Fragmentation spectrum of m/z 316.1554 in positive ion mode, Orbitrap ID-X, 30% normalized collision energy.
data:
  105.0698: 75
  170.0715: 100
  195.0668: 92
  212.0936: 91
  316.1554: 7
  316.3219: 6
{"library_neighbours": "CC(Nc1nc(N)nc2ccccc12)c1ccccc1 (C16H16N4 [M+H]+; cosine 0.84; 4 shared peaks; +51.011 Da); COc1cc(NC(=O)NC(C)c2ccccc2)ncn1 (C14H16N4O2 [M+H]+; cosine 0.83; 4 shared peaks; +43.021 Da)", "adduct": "[M+H]+", "formula": "C19H17N5", "fragments": "212.0936 C11H10N5+; 195.0668 C11H7N4+; 170.0715 C10H8N3+", "smiles": "CC(N=C(NC#N)Nc1cccc2ncccc12)c1ccccc1"}
